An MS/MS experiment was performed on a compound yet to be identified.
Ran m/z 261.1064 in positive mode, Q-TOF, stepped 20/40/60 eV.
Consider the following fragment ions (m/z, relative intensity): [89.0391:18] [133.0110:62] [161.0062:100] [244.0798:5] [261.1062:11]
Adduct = [M+H]+
Neutral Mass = 260.0983
Precursor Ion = C14H17N2OS+
Fragments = 244.0798 C14H14NOS+; 161.0062 C9H5OS+; 133.0110 C8H5S+
Neutral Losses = H3N (ammonia) to 244.0798
Formula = C14H16N2OS
Rdbe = 8
Groups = amide; primary amine; benzene ring; piperidine; thiophene
Smiles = NC1CCN(C(=O)c2ccc3sccc3c2)CC1
